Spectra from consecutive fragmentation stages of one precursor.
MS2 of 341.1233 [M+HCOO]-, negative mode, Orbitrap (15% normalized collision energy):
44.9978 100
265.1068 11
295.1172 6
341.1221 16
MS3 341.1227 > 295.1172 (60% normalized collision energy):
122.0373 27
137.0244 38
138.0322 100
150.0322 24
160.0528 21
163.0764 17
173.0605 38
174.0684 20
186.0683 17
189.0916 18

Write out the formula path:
C16H21O8- -(CH2O2)-> C15H19O6-
formula	C15H20O6
name	Deoxynivalenol
smiles	C1(O)C(=O)C(C)=CC2OC3C(O)CC(C)(C34CO4)C21CO
